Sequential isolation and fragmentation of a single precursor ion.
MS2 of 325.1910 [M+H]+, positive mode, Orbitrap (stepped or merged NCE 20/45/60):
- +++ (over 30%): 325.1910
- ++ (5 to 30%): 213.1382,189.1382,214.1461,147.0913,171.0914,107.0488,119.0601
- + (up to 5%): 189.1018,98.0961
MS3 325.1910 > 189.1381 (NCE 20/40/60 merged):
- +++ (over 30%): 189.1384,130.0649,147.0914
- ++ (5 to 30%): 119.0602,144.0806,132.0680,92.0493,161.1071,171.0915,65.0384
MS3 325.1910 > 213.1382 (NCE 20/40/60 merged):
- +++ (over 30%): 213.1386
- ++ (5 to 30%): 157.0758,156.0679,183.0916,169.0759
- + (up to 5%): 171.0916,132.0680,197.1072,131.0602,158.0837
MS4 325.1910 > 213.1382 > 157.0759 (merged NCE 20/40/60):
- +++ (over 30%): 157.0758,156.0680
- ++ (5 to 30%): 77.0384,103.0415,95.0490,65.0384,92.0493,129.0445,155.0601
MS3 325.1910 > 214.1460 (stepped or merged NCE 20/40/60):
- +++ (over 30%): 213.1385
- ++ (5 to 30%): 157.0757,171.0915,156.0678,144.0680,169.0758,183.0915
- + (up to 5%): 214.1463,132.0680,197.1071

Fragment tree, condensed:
C20H25N2O2+ -(C8H8O2)-> C12H17N2+
C20H25N2O2+ -(C6H8O2)-> C14H17N2+ -(C4H8)-> C10H9N2+
C20H25N2O2+ -(C6H7O2)-> C14H18N2+
{"formula": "C20H24N2O2", "smiles": "CC1CCN(c2ccccc2NC(=O)COc2ccccc2)CC1"}
